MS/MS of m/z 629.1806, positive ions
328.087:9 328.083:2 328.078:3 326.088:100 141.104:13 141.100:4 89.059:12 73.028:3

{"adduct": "[2M+Na]+", "neutral_mass": "303.0963", "formula": "C13H21NO3S2", "smiles": "Cc1cnc(CS(=O)(=O)CC2(O)CCC(C)CC2)s1", "name": "4-methyl-1-{[(5-methyl-1,3-thiazol-2-yl)methanesulfonyl]methyl}cyclohexan-1-ol", "instrument": "Bruker timsTOF Pro 2", "collision_energy": "60 eV", "ccs": "245.8"}
